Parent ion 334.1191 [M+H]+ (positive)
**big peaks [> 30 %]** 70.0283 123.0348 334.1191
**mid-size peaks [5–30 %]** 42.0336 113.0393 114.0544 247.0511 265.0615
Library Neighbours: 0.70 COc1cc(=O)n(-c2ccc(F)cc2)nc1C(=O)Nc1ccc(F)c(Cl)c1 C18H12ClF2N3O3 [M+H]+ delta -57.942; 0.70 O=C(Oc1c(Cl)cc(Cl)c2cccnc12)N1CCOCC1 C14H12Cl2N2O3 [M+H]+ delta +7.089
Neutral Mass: 333.1125
Formula: C16H16FN3O4
Groups: amide; methoxy; benzene ring; morpholine; aryl fluoride
Smiles: COc1cc(=O)n(-c2ccc(F)cc2)nc1C(=O)N1CCOCC1
Instrument: Orbitrap ID-X
Collision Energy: stepped or merged NCE 20/45/60
